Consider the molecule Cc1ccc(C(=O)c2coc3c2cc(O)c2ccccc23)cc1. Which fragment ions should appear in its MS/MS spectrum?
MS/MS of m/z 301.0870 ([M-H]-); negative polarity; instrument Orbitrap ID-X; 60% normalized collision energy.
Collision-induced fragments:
above 30% of base peak: [257.097 182.038 101.040]
